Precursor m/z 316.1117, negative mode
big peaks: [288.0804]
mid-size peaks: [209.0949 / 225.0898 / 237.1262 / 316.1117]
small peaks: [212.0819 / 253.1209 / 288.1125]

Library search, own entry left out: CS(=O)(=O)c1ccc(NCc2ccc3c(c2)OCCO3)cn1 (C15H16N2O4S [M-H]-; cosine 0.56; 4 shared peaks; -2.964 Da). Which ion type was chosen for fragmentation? [M-H]-. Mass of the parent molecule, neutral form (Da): 317.1198. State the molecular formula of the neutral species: C16H19N3O2S. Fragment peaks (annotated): 288.0804 C14H14N3O2S-; 237.1262 C15H15N3-; 209.0949 C13H11N3-. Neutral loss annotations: C2H4 (ethylene) to 288.0804. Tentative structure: Cc1nc(Nc2ccc(S(C)(=O)=O)cc2)cc(C2CCC2)n1. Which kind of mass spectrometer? Orbitrap ID-X. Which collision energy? NCE 45.
